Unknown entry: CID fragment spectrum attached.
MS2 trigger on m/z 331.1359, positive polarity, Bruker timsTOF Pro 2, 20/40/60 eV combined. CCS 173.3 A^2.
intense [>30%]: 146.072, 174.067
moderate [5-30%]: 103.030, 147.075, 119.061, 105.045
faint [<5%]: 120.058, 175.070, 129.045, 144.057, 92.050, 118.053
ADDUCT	[M+H]+
FORMULA	C17H16F2N4O
SMILES	CN(CC(=O)NCCc1cc(F)cc(F)c1)c1ccc(C#N)cn1
